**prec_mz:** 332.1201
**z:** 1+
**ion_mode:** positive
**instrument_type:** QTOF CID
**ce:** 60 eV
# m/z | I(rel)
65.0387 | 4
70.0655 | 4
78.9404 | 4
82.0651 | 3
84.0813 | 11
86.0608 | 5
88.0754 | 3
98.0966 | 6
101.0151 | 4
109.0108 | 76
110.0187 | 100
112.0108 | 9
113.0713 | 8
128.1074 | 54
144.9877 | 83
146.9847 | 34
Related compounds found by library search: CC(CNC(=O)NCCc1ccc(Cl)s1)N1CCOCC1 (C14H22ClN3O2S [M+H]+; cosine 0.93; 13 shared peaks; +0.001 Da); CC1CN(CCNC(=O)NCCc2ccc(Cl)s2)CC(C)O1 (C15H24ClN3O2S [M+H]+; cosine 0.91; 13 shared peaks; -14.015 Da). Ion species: [M+H]+. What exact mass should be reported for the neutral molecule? 331.1121. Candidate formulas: C14H22ClN3O2S (+2.1 ppm), C13H22N3O3PS (+2.6 ppm), C18H19FNO2P (-2.8 ppm); 59 CHNOPSFCl formulas within 10 ppm. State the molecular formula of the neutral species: C14H22ClN3O2S. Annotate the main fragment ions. 144.9877 C6H6ClS+, 128.1074 C7H14NO+, 110.0187 C6H6S+, 109.0108 C6H5S+, 84.0813 C5H10N+. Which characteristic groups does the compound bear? tertiary amine; urea; morpholine; thiophene; aryl chloride. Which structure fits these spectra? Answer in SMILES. CC(CN1CCOCC1)NC(=O)NCCc1ccc(Cl)s1. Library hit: 3-[2-(5-chlorothiophen-2-yl)ethyl]-1-[1-(morpholin-4-yl)propan-2-yl]urea.
